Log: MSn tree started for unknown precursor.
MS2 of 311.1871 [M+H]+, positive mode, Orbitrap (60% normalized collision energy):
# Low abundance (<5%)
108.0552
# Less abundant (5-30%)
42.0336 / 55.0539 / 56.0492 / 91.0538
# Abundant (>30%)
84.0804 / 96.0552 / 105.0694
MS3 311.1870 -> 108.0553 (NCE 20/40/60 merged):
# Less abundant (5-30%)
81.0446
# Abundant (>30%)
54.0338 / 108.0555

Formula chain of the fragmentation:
C18H23N4O+ -(C13H17NO)-> C5H6N3+
Question: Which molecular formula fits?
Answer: C18H22N4O
Question: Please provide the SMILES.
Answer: O=C(CCc1ccccc1)N1CCC(Nc2ccncn2)CC1
